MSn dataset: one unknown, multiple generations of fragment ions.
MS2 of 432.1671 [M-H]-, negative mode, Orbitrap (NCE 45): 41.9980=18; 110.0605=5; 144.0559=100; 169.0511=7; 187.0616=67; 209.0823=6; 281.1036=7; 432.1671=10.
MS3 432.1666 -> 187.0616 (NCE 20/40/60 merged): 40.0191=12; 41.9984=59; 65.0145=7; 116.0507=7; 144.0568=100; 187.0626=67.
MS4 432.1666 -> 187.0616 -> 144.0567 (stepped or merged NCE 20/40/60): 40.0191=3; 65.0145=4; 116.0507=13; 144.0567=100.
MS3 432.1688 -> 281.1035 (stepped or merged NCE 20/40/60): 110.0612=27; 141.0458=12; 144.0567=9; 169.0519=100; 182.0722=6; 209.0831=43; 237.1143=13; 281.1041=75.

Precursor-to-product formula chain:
C23H22N5O4- -(C14H15NO3)-> C9H7N4O- -(CHNO)-> C8H6N3-
C23H22N5O4- -(C8H9NO2)-> C15H13N4O2-
1. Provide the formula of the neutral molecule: C23H23N5O4
2. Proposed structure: O=C(NCc1ccc2c(c1)OCO2)C1CCCN(C(=O)c2cc(-c3ccncc3)n[nH]2)C1
3. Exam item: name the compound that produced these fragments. N-[(2H-1,3-BENZODIOXOL-5-YL)METHYL]-1-[5-(PYRIDIN-4-YL)-1H-PYRAZOLE-3-CARBONYL]PIPERIDINE-3-CARBOXAMIDE
